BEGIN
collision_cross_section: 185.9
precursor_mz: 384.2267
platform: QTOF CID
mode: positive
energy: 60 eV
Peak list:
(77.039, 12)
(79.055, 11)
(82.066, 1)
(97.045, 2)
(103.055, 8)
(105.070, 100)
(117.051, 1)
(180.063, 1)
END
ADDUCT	[M+H]+
CANDIDATE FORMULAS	C18H33F3NO2P (-1.8 ppm), C20H28F3N3O (+2.5 ppm), C15H35ClN5O2P (-5.9 ppm), C12H30ClN9O3 (+8.9 ppm), C18H36ClFNO2P (+9.9 ppm); 47 CHNOPSFCl formulas within 10 ppm
FORMULA	C20H28F3N3O
PRECURSOR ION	C20H29F3N3O+
SMILES	FC(F)(F)C1CCCN(C(=O)NC2CCN(Cc3ccccc3C)CC2)C1
